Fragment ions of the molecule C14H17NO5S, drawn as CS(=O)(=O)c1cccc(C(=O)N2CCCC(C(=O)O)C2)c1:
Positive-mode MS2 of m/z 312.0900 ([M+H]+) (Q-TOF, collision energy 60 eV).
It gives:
above 30% of base peak: 77.039 [C6H5+], 183.012 [C8H7O3S+], 155.017 [C7H7O2S+], 91.055, 78.047 [C6H6+], 109.011 [C6H5S+], 107.050 [C7H7O+], 105.033 [C7H5O+], 110.019 [C6H6S+], 79.054 [C6H7+]
5-30%: 106.042 [C7H6O+], 81.034 [C5H5O+], 183.023, 104.026 [C7H4O+], 107.013, 138.016
CCS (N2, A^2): 172.0
